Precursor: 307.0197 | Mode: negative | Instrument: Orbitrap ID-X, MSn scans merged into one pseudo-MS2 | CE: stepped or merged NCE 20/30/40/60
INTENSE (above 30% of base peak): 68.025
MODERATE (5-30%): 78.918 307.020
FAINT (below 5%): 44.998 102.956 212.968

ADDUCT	[M-H]-
NEUTRAL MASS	308.0273
FORMULA	C12H13BrN4O
FRAGMENTS	78.918 Br-, 68.025 C2H2N3-
SMILES	CC(CNC(=O)c1cccc(Br)c1)n1cncn1
